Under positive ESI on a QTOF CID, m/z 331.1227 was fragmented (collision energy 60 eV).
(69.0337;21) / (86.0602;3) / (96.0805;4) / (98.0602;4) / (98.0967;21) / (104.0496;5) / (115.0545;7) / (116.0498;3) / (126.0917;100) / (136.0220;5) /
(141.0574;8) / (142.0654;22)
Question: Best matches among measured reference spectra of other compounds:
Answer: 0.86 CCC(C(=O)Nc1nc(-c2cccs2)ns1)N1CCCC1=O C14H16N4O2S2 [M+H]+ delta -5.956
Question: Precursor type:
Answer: [M+H]+
Question: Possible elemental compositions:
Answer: C17H24Cl2O2 (+0.3 ppm), C14H12F2N8 (+0.4 ppm), C16H18N4O2S (+1.1 ppm), C15H23Cl2F3 (+7.7 ppm), C19H20FO2P (-9.3 ppm); 67 CHNOPSFCl formulas within 10 ppm
Question: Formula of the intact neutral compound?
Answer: C16H18N4O2S
Question: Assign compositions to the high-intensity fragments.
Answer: 126.0917 C7H12NO+; 98.0967 C6H12N+; 98.0602 C5H8NO+; 96.0805 C6H10N+; 69.0337 C4H5O+
Question: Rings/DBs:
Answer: 10
Question: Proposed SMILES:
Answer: CCC(C(=O)Nc1nc(-c2ccccc2)ns1)N1CCCC1=O
